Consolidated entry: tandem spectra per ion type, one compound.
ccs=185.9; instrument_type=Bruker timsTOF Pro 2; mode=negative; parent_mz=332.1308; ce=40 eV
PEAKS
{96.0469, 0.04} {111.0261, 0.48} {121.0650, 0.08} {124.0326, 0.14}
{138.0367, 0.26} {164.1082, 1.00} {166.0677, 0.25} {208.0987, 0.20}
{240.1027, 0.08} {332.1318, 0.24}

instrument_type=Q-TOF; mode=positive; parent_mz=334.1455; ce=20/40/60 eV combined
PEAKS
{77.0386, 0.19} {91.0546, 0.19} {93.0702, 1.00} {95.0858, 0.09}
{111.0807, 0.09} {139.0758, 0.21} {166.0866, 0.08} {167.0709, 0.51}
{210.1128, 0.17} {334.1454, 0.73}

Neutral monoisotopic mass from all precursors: 333.1381 from 332.1308 as [M-H]-, 333.1382 from 334.1455 as [M+H]+.
Question: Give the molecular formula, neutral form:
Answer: C18H20FNO4
Question: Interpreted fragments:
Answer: from the [M+H]+ precursor, 210.1128 C11H16NO3+, 139.0758 C8H11O2+, 93.0702 C7H9+, 91.0546 C7H7+, 77.0386 C6H5+
Question: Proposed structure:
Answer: O=C(O)C12CCC(C(=O)N3CCOc4cccc(F)c4C3)(CC1)C2
